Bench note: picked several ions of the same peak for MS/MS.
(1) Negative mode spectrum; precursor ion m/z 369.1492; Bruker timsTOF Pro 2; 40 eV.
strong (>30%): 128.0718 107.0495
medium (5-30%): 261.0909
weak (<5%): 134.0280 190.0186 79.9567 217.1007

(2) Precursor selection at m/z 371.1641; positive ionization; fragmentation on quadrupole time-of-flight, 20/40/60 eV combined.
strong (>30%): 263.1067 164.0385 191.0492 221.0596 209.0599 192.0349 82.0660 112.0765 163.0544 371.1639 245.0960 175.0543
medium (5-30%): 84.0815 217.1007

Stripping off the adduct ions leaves 370.1565 from 369.1492 as [M-H]-, 370.1568 from 371.1641 as [M+H]+.
1. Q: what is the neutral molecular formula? C17H26N2O5S
2. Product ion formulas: from the [M+H]+ precursor, 263.1067 C10H19N2O4S+, 192.0349 C6H10NO4S+, 164.0385 C5H10NO3S+, 112.0765 C6H10NO+, 82.0660 C5H8N+
3. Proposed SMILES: CCC(CNS(=O)(=O)N1CCC(C(=O)O)CC1)Oc1cccc(C)c1
